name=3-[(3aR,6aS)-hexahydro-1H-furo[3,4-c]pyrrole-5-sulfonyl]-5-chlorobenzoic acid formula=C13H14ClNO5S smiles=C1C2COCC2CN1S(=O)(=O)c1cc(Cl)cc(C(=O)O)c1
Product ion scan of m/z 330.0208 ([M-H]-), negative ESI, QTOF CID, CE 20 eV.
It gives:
125.9877 2
173.9546 5 C6H3ClO2S-
176.0388 35 C6H10NO3S-
286.0315 100 C12H13ClNO3S-
330.0212 24 C13H13ClNO5S-
CCS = 171.9
